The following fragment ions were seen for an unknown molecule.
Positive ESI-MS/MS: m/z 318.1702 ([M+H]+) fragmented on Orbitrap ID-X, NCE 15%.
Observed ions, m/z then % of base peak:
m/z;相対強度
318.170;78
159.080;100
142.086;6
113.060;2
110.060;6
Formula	C18H23NO4
Smiles	C1N(C(=O)c2ccc3c(c2)CCCC3)CCC1(COC)C(=O)O
